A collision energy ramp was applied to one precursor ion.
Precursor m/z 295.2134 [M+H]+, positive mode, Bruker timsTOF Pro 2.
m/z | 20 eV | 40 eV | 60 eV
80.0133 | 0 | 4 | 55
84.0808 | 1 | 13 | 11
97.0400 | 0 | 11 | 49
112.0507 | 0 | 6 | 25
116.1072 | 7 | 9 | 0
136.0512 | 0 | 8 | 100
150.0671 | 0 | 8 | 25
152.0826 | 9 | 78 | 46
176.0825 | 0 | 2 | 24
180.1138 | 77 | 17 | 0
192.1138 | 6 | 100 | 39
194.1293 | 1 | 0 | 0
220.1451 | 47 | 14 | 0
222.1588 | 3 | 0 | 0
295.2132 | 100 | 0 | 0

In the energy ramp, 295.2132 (C15H27N4O2+) starts as the base peak and 136.0512 (C6H6N3O+) ends as it.
{"fragments": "220.1451 C12H18N3O+; 192.1138 C10H14N3O+; 180.1138 C9H14N3O+; 176.0825 C9H10N3O+; 152.0826 C7H10N3O+; 150.0671 C7H8N3O+; 136.0512 C6H6N3O+; 97.0400 C4H5N2O+", "formula": "C15H26N4O2", "name": "3-ethoxy-6-[4-(2-methoxyethyl)-3,5-dimethylpiperazin-1-yl]pyridazine", "smiles": "CCOc1ccc(N2CC(C)N(CCOC)C(C)C2)nn1"}
